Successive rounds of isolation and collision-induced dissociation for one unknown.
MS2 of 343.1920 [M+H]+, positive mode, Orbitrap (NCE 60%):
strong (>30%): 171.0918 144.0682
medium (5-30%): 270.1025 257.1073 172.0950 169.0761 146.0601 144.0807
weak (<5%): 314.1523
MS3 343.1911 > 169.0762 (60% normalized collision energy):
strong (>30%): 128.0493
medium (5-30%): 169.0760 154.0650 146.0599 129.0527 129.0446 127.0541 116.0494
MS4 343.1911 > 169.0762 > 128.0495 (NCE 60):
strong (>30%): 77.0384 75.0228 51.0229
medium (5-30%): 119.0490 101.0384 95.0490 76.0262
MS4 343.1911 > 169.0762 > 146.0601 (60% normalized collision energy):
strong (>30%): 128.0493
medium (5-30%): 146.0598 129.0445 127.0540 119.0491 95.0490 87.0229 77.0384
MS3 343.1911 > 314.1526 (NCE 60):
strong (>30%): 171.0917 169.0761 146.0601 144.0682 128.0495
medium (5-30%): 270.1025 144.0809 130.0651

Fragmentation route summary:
C22H23N4+ -(C11H14N2)-> C11H9N2+ -(C2H3N)-> C9H6N+
C22H23N4+ -(C2H5)-> C20H18N4+
FORMULA: C22H22N4
SMILES: c1cc(=NN=c2ccc3ccccc3n2CC)n(CC)c2ccccc12
